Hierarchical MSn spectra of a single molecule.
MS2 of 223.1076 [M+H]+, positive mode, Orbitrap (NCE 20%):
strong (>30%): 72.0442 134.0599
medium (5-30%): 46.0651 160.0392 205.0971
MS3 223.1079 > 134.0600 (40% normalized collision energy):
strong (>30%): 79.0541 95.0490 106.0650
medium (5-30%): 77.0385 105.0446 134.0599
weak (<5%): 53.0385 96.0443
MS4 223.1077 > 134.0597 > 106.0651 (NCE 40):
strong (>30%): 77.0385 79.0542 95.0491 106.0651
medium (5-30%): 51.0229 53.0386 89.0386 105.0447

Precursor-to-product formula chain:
C11H15N2O3+ -(C3H7NO2)-> C8H8NO+ -(CO)-> C7H8N+
Formula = C11H14N2O3
Smiles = Cc1ccc(NC(=O)N(C)C)c(C(=O)O)c1
